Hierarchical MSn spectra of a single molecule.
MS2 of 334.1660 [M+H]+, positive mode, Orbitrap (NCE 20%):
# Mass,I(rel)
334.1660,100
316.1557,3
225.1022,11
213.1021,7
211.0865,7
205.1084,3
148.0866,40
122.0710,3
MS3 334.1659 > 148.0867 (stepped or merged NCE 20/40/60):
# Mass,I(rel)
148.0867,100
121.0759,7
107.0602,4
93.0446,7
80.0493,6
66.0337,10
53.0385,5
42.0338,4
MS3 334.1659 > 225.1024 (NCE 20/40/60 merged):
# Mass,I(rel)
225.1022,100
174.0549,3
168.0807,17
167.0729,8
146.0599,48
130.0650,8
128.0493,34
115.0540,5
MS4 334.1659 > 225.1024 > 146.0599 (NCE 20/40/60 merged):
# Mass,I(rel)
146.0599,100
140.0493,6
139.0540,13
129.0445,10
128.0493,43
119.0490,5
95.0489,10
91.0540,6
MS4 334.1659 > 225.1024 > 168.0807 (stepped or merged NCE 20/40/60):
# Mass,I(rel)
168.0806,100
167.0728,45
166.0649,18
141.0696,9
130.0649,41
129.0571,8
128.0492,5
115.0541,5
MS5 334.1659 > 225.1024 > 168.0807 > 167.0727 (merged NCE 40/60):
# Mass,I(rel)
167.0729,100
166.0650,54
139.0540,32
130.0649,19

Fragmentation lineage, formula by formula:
C19H20N5O+ -(C11H10N2O)-> C8H10N3+
C19H20N5O+ -(C5H7N3)-> C14H13N2O+ -(C2H3NO)-> C12H10N+ -(H)-> C12H9N+
1. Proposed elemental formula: C19H19N5O
2. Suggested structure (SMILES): Cc1ccc(N2CC(N(C)C(=O)c3nccc4ccccc34)C2)nn1
3. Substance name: N-methyl-N-[1-(6-methylpyridazin-3-yl)azetidin-3-yl]isoquinoline-1-carboxamide
